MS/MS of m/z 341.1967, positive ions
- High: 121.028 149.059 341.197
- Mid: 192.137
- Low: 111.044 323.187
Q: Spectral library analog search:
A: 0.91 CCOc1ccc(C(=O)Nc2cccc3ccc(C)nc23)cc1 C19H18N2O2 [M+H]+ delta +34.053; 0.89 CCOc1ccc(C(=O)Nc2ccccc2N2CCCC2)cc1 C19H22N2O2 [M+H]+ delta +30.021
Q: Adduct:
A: [M+H]+
Q: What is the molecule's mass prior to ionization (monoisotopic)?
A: 340.1899
Q: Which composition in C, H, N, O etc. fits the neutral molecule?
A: C19H24N4O2
Q: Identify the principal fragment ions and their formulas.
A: 192.137 C10H16N4+, 149.059 C9H9O2+, 121.028 C7H5O2+
Q: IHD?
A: 10
Q: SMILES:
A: CCOc1ccc(C(=O)NCc2ccnc(N3CCCCC3)n2)cc1
Q: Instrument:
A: Orbitrap ID-X
Q: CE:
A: merged NCE 20/45/60
